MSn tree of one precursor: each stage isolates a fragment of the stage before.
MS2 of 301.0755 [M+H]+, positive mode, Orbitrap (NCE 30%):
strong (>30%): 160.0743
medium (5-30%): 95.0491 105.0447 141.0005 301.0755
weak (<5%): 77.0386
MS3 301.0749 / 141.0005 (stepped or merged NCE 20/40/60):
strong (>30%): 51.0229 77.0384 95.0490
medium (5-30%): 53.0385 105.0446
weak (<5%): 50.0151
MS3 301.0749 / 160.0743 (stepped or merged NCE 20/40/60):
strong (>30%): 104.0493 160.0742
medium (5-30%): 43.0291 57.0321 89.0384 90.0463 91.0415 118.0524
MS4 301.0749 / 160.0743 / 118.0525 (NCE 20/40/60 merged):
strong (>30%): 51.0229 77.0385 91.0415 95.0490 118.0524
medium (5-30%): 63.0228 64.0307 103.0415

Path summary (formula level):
C14H13N4O2S+, minus C8H8N4 gives C6H5O2S+
C14H13N4O2S+, minus C6H5O2S gives C8H8N4+, minus CH2N2 gives C7H6N2+
{"formula": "C14H12N4O2S", "smiles": "Nc1nc(-c2ccccc2)nn1S(=O)(=O)c1ccccc1"}
